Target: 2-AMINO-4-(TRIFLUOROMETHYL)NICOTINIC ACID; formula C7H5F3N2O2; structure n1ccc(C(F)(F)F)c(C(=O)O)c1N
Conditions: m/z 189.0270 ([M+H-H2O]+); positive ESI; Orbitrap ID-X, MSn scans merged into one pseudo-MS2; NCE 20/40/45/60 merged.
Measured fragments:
189.0269  0.578 <C7H4F3N2O+> / 141.0257  1.000 <C6H3F2N2+> / 134.0211  0.063 / 114.0149  0.046 / 89.0196  0.154 / 64.0180  0.147
